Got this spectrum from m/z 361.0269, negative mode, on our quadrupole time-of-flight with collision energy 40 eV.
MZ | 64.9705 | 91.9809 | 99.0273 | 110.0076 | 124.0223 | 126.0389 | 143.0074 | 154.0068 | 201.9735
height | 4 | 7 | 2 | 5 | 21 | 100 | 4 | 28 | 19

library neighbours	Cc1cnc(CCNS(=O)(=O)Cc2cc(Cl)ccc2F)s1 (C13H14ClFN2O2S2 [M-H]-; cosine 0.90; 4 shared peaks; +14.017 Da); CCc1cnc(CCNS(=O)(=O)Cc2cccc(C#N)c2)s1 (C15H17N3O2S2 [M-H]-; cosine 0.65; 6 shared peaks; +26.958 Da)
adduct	[M-H]-
neutral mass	362.0326
formula	C14H16ClFN2O2S2
precursor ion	C14H15ClFN2O2S2-
fragments	201.9735 C7H5ClNO2S-, 124.0223 C6H6NS-, 91.9809 CH2NO2S-
smiles	CCc1cnc(CCNS(=O)(=O)Cc2cc(Cl)ccc2F)s1
